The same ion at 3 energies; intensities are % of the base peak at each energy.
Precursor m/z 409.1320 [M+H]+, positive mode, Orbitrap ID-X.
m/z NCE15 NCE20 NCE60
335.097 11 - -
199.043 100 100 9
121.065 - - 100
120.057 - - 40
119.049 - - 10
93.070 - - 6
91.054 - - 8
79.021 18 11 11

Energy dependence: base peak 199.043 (C9H11O3S+) at low CE -> 121.065 (C8H9O+) at high CE.
- Give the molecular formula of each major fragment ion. 199.043 C9H11O3S+, 121.065 C8H9O+, 120.057 C8H8O+
- Formula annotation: C20H24O7S
- Give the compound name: Tesaglitazar
- SMILES: CCOC(Cc1ccc(OCCc2ccc(OS(C)(=O)=O)cc2)cc1)C(=O)O
